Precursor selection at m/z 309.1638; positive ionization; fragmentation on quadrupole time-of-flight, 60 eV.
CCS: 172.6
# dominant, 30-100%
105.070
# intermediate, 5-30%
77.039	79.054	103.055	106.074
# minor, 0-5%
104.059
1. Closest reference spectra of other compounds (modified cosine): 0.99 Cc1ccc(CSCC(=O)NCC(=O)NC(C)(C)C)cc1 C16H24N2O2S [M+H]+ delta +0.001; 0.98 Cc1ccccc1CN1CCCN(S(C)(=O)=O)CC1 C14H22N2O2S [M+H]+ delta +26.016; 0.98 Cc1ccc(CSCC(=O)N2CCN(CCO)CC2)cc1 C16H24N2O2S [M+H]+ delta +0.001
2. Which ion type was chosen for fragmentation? [M+H]+
3. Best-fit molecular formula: C16H24N2O2S
4. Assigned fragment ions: 105.070 C8H9+, 79.054 C6H7+, 77.039 C6H5+
5. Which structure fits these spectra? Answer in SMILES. Cc1cccc(CSCC(=O)NCC(=O)NC(C)(C)C)c1
